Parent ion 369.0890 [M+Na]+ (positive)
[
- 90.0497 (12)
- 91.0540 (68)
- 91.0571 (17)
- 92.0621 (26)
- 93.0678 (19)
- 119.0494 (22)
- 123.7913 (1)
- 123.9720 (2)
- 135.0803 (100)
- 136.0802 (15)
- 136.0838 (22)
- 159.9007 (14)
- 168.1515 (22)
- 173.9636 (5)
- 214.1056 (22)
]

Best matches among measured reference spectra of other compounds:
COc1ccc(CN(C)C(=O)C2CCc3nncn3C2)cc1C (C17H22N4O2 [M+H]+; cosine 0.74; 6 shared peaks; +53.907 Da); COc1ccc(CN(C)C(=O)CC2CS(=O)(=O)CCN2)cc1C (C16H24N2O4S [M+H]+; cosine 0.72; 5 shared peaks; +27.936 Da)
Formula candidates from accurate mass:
C17H18N2O4S (+3.0 ppm), C12H19ClN6O2S (+5.5 ppm), C14H26Cl2FO2P (-9.7 ppm); 95 CHNOPSFCl formulas within 10 ppm
Molecular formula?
C17H18N2O4S
Any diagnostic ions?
91.0540 = benzyl/tropylium
Substructures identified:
methoxy; sulfonamide; benzene ring
Structure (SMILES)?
COc1ccc(CNS(=O)(=O)Cc2noc3ccccc23)cc1C
Instrument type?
Bruker timsTOF Pro 2
CE:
60 eV
Collision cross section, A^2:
261.7
